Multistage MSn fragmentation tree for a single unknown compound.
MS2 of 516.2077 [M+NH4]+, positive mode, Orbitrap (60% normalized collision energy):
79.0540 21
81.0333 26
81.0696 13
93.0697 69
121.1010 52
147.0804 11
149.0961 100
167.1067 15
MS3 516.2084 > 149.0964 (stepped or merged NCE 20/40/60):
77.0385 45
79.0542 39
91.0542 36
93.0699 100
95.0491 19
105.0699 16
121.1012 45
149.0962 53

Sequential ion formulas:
C23H34NO12+ -(C13H21NO11)-> C10H13O+
Q: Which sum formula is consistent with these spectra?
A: C23H30O12
Q: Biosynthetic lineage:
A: Shikimates and Phenylpropanoids > Phenolic acids (C6-C1) > Gallotannins
Q: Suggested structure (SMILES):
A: CC(C)(O)C1CC=C(C(=O)OCC2OC(Oc3cc(C(=O)O)cc(O)c3O)C(O)C(O)C2O)CC1
Q: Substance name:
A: cypellocarpin A
